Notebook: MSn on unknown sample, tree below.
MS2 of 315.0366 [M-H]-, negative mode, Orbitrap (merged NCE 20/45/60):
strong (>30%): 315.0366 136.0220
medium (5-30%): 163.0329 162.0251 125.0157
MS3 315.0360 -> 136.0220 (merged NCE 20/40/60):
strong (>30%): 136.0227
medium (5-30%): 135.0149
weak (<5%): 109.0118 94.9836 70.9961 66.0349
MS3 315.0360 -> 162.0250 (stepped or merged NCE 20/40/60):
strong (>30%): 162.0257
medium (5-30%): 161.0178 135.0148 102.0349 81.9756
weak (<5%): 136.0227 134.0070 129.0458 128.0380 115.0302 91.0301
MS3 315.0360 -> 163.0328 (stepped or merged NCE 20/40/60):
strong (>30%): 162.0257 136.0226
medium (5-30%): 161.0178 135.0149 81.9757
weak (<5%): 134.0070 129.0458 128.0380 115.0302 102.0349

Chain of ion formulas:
C16H12ClN2OS- -(C9H6ClNO)-> C7H6NS-
C16H12ClN2OS- -(C8H6ClO)-> C8H6N2S-
C16H12ClN2OS- -(C8H5ClO)-> C8H7N2S-
1. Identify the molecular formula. C16H13ClN2OS
2. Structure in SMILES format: C1CCc2sc(NC(=O)Cc3ccc(Cl)cc3)c(C#N)c21
